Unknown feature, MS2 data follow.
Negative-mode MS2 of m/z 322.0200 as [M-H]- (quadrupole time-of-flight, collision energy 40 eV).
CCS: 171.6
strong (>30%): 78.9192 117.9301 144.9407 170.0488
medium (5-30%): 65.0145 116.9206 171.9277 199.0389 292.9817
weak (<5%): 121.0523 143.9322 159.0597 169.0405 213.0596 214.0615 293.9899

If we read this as [M-H]-, the neutral should be 322.0200 + 1.0073 = 323.0273 Da.
The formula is C13H14BrN3O2 (+1.0 ppm, RDBE 8).
Assigned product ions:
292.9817 C11H8BrN3O2-, loss of C2H5
214.0615 C11H8N3O2-, loss of C2H5Br
171.9277 C4HBrN2O-, loss of C9H12NO
144.9407 C3H2BrN2-, loss of C10H11NO2
143.9322 C3HBrN2-, loss of C10H12NO2
78.9192 Br-, loss of C13H13N3O2; bromide
65.0145 C3HN2-, loss of C10H12BrNO2
Interpreted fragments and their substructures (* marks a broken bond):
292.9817 *Oc1ccc(NC(=O)c2[nH]ncc2Br)cc1C
214.0615 *Oc1ccc(NC(=O)c2[nH]ncc2*)cc1C
171.9277 *C(=O)c1[nH]ncc1Br
144.9407 *c1[nH]ncc1Br
Note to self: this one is c1(NC(=O)c2[nH]ncc2Br)ccc(OCC)c(C)c1, C13H14BrN3O2.
